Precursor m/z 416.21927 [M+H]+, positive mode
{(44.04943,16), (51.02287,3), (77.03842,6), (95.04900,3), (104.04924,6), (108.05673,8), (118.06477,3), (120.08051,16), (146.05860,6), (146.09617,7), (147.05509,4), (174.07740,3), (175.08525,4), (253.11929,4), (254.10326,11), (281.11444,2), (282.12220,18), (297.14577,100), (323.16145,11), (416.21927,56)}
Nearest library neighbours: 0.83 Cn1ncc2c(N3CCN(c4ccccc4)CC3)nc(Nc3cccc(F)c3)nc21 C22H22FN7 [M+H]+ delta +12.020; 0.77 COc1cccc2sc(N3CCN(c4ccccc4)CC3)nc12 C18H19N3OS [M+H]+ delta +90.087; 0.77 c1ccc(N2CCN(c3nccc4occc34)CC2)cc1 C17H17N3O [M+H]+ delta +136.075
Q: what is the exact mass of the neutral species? 415.2121
Give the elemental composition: C23H25N7O
Parent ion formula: C23H26N7O+
What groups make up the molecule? methoxy, aniline nitrogen, benzene ring, piperazine, pyrazole, pyrimidine
Canonical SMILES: COc1ccc(Nc2nc(N3CCN(c4ccccc4)CC3)c3cnn(C)c3n2)cc1
MS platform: Orbitrap ID-X, MSn scans merged into one pseudo-MS2
Which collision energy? merged NCE 20/40/45/60
